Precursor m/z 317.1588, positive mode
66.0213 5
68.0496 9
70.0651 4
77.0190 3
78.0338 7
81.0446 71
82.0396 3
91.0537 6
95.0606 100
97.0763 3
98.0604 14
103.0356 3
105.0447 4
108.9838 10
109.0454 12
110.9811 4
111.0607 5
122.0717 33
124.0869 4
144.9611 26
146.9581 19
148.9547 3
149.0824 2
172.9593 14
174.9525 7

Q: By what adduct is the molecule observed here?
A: [M+H]+
Q: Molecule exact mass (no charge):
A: 316.1511
Q: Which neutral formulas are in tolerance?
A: C16H23ClF2N2 (-0.8 ppm), C14H19F3N4O (+1.4 ppm), C13H26F2O4S (-1.5 ppm), C15H28Cl2F2 (-6.6 ppm); 40 CHNOPSFCl formulas within 10 ppm
Q: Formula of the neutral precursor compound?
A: C14H19F3N4O
Q: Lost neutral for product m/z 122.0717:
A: C8H12F3NO
Q: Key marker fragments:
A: 70.0651 = pyrrolinium (proline/pyrrolidine immonium)
Q: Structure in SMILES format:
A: C(F)(F)(F)C1CCN(C(=O)c2cc(C)nc(NC)n2)C1(C)C
Q: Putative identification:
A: 4-[2,2-dimethyl-3-(trifluoromethyl)pyrrolidine-1-carbonyl]-N,6-dimethylpyrimidin-2-amine
Q: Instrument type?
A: Bruker timsTOF Pro 2
Q: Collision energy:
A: 60 eV
Q: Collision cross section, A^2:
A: 176.4
